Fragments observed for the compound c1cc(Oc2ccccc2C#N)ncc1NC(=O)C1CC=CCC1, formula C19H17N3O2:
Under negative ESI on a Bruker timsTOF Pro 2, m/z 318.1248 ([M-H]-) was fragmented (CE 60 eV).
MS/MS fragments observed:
90.0349/55 102.0343/27 107.0252/133 108.0331/189 118.0304/999 135.0206/663 208.0496/26
